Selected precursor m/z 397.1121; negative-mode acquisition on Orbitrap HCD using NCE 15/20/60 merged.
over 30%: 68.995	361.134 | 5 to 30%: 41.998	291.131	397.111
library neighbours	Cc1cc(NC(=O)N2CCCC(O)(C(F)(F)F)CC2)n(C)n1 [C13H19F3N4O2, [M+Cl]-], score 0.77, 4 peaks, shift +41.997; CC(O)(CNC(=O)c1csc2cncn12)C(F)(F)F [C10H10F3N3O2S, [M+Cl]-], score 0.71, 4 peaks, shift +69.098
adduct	[M+Cl]-
neutral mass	362.1429
candidate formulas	C14H29ClF2N2S2 (-0.5 ppm), C14H20F6N2O2 (-0.5 ppm), C11H22ClF3N6O2 (-4.9 ppm); 47 CHNOPSFCl formulas within 5 ppm
formula	C14H20F6N2O2
name	2,2,2-trifluoro-N-({1,3,3-trimethyl-5-[(trifluoroacetyl)amino]cyclohexyl}methyl)acetamide
smiles	CC1(C)CC(NC(=O)C(F)(F)F)CC(C)(CNC(=O)C(F)(F)F)C1
